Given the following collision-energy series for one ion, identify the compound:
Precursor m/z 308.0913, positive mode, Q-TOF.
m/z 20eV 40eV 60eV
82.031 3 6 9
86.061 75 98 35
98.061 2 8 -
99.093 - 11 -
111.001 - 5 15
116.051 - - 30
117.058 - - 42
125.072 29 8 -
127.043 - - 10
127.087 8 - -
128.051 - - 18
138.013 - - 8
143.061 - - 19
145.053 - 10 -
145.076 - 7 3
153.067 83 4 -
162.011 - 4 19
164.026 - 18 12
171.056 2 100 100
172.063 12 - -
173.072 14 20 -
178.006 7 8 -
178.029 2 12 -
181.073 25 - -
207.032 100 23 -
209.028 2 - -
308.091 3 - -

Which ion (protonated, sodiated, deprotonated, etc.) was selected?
[M+H]+
Which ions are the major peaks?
111.001 C6H4Cl+; 86.061 C4H8NO+
Elemental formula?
C13H14ClN5O2
SMILES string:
CN(C)C(=O)Cn1cc(C(=O)Nc2cccc(Cl)c2)nn1
